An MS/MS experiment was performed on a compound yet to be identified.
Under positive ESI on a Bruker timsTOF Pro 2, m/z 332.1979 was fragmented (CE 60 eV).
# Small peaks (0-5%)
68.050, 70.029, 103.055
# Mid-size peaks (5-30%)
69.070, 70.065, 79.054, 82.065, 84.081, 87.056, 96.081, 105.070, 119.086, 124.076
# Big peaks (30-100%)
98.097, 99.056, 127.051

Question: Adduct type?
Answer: [M+H]+
Question: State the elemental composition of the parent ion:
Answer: C18H26N3O3+
Question: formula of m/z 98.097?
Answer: C6H12N+
Question: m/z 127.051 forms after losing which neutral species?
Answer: C13H19NO
Question: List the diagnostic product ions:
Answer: 84.081 = tetrahydropyridinium (piperidine type)
Question: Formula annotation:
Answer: C18H25N3O3
Question: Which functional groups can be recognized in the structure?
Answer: amide; tertiary amine; urea; benzene ring; piperidine
Question: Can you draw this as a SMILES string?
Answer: Cc1cccc(C)c1OC1CCN(CC(=O)N2CCNC2=O)CC1
